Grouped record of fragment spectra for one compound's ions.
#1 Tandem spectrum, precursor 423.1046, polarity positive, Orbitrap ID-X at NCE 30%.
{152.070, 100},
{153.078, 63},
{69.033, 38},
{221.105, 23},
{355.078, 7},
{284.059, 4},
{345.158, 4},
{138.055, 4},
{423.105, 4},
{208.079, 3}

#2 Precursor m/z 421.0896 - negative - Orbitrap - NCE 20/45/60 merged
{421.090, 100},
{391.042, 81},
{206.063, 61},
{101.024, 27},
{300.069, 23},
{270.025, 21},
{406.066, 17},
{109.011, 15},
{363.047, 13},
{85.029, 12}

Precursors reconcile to 422.0973 from 423.1046 as [M+H]+, 422.0969 from 421.0896 as [M-H]-.
{"formula": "C19H22N2O5S2", "fragments": "from the [M+H]+ precursor, 355.078 C15H19N2O4S2+; 153.078 C8H11NO2+; 152.070 C8H10NO2+; 138.055 C7H8NO2+; 69.033 C4H5O+", "smiles": "COc1ccc(NS(=O)(=O)c2cc3c(s2)CCN(C(=O)C2CC2)C3)cc1OC", "name": "5-CYCLOPROPANECARBONYL-N-(3,4-DIMETHOXYPHENYL)-4H,5H,6H,7H-THIENO[3,2-C]PYRIDINE-2-SULFONAMIDE"}
